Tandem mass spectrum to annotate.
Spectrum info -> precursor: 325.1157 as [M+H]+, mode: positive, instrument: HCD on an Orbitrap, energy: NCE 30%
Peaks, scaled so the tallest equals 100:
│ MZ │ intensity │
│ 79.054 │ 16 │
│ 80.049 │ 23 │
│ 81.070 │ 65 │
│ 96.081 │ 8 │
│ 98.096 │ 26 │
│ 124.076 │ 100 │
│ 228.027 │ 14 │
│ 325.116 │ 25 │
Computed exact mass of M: 324.1086
Parent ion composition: C16H16F3N2O2+
Which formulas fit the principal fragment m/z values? 228.027 C10H5F3NO2+; 124.076 C7H10NO+; 98.096 C6H12N+; 96.081 C6H10N+; 81.070 C6H9+; 80.049 C5H6N+; 79.054 C6H7+
Which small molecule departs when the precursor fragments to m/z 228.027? C6H11N
Formula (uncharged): C16H15F3N2O2
Contained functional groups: amide, benzene ring, indole, piperidine, pyrrolidine, trifluoromethyl
Give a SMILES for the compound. O=C(c1cc2ccc(OC(F)(F)F)cc2[nH]1)N1CC2CCC1C2
